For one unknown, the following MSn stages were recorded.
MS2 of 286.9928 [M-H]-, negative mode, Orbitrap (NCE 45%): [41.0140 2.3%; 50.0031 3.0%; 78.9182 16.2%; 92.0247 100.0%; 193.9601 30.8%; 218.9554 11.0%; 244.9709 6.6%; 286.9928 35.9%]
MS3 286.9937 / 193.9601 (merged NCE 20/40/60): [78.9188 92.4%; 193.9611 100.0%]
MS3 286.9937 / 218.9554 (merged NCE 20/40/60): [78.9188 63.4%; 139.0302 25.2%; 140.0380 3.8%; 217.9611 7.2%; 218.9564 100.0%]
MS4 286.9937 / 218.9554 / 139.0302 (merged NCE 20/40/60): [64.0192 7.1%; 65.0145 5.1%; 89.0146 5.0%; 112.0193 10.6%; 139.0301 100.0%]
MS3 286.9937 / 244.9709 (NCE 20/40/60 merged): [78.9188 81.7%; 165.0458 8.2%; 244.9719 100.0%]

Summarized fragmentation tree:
C12H8BrN4-, minus C4H3N3 gives C8H5BrN-
C12H8BrN4-, minus CH2N2 gives C11H6BrN2-
FORMULA	C12H9BrN4
NP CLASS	Alkaloids / Histidine alkaloids
SMILES	Nc1nccc(-c2c[nH]c3ccc(Br)cc23)n1
NAME	4-(5-bromo-1H-indol-3-yl)pyrimidin-2-amine
